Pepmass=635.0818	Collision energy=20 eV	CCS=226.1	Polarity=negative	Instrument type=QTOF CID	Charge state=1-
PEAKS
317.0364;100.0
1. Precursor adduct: [2M-H]-
2. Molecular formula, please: C12H15ClN2O4S
